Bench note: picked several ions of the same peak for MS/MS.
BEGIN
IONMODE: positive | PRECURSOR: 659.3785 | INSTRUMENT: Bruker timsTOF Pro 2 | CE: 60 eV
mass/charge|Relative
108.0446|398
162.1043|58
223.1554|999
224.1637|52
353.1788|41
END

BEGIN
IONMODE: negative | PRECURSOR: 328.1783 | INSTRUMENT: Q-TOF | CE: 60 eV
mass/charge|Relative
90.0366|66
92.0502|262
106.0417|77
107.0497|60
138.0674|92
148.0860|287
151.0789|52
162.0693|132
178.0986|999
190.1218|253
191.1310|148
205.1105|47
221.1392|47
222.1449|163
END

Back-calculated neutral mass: 329.1856 from 659.3785 as [2M+H]+; 329.1856 from 328.1783 as [M-H]-.
Question: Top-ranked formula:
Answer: C17H23N5O2
Question: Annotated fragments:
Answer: from the [M-H]- precursor, 191.1310 C10H15N4-, 190.1218 C12H16NO-, 178.0986 C9H12N3O-, 162.0693 C8H8N3O-, 92.0502 C6H6N-
Question: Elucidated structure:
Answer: COCc1n[nH]c(C2CN(C(=O)c3cc[nH]c3C)CC2C2CC2)n1
